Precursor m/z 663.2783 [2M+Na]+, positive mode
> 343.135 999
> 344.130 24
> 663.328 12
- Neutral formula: C16H18F2N4O
- Annotated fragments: 343.135 C16H18F2N4NaO+
- Instrument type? Bruker timsTOF Pro 2
- Energy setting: stepped 20/40/60 eV
- Collision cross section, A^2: 273.0
